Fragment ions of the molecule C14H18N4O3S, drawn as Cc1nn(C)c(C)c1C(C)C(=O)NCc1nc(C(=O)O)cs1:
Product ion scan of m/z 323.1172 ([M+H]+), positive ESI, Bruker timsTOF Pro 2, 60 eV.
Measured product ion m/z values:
{"masses": [137.1079, 82.0659, 122.0844, 80.0503, 81.0580, 121.0770, 96.0816, 94.0658, 109.0767, 111.0924, 107.0628, 108.0813, 79.0551, 77.0393, 95.0611, 191.1060], "heights": [100, 14, 13, 10, 10, 7, 6, 6, 5, 4, 3, 2, 2, 2, 2, 2]}
